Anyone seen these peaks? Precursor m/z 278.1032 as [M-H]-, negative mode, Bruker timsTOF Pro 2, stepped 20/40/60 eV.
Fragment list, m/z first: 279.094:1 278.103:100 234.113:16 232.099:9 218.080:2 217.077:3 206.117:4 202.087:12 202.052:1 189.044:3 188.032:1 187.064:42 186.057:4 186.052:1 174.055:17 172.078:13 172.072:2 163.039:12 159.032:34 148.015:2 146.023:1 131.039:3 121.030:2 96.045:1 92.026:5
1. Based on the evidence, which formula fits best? C14H17NO5
2. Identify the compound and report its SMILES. COc1ccc(C(=O)N2CCCC2C(=O)O)c(OC)c1
